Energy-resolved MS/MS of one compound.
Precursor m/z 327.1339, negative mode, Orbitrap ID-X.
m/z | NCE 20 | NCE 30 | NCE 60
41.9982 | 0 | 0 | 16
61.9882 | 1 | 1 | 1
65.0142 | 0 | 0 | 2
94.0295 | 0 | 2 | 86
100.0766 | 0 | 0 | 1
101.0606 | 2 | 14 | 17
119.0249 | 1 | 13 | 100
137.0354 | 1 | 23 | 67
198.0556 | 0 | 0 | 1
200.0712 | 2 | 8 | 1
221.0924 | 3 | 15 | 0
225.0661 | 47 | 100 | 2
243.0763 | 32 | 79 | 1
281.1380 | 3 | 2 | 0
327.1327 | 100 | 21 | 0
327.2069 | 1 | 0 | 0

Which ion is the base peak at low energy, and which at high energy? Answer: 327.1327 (C18H19N2O4-) and 119.0249 (C6H3N2O-), respectively.
- How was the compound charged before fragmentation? [M-H]-
- Exercise: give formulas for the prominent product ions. 243.0763 C13H11N2O3-, 225.0661 C13H9N2O2-, 221.0924 C11H13N2O3-, 137.0354 C6H5N2O2-, 119.0249 C6H3N2O-, 41.9982 CNO-
- Which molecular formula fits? C18H20N2O4
- Write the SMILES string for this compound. CC(C)CC(=O)n1cc(C(N)=O)c(=O)cc1C(O)c1ccccc1
